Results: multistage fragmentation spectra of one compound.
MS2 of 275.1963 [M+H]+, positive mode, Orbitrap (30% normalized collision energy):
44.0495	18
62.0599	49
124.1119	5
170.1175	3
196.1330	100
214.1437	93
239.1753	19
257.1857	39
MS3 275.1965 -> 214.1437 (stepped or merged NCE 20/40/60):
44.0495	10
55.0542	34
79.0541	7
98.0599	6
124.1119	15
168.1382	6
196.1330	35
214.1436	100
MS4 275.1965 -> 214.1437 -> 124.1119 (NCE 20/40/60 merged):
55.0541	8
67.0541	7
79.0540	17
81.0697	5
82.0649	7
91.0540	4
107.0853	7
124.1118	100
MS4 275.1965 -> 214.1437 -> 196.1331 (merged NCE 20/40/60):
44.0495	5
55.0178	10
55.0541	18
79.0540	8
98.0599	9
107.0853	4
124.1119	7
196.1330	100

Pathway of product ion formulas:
C13H27N2O4+ -(C2H7NO)-> C11H20NO3+ -(C3H6O3)-> C8H14N+
C13H27N2O4+ -(C2H7NO)-> C11H20NO3+ -(H2O)-> C11H18NO2+
1. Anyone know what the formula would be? C13H26N2O4
2. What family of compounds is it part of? Amines
3. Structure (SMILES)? N(CCO)C(=O)CCCCCCCC(=O)NCCO
4. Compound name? Adelmidrol
